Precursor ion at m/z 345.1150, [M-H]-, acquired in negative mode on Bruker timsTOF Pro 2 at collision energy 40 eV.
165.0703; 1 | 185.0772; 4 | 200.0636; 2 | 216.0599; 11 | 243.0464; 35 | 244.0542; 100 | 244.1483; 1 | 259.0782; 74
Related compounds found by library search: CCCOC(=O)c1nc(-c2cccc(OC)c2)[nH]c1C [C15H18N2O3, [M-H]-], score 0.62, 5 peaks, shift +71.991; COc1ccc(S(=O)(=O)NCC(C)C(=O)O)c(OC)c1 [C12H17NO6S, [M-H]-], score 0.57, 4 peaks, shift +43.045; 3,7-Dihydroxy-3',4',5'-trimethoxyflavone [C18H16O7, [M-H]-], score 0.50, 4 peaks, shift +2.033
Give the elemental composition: C19H19FO5
Main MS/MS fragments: 259.0782 C15H12FO3-, 244.0542 C14H9FO3-, 243.0464 C14H8FO3-, 216.0599 C13H9FO2-, 185.0772 C13H10F-
Present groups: carboxylic acid, methoxy, benzene ring, aryl fluoride
Putative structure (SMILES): COc1cc(-c2cc3c(cc2OC(C)(C)C(=O)O)OCC3)ccc1F
